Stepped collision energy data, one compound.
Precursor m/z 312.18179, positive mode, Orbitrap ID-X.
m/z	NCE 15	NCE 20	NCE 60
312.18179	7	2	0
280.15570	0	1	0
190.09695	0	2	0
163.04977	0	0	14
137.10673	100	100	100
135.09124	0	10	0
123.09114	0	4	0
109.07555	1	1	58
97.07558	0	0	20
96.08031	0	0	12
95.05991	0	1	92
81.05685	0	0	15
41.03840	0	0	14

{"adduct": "[M+H]+", "fragments": "137.10673 C8H13N2+, 109.07555 C6H9N2+, 97.07558 C5H9N2+, 95.05991 C5H7N2+, 41.03840 C3H5+", "formula": "C17H21N5O", "smiles": "CCCn1nc(C)cc1CN(C)C(=O)c1cn2ccccc2n1"}
